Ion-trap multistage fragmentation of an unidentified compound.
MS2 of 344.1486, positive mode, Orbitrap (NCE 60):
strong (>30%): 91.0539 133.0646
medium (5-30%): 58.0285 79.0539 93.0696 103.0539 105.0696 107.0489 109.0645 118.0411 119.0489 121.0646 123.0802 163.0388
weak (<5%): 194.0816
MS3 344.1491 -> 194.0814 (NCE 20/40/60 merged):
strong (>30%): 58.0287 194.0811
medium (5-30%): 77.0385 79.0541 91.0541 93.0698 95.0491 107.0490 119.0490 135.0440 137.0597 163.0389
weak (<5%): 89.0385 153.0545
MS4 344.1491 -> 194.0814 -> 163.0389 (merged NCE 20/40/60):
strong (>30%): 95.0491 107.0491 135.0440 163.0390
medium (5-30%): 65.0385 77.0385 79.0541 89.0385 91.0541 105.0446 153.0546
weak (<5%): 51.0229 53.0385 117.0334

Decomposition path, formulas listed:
C19H22NO5+ -(C9H10O2)-> C10H12NO3+ -(CH5N)-> C9H7O3+
Q: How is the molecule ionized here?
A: [M+H]+
Q: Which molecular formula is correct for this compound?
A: C19H21NO5
Q: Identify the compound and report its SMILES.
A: COc1ccc(C(CO)N(C)C(=O)c2cc(C(=O)O)ccc2C)cc1
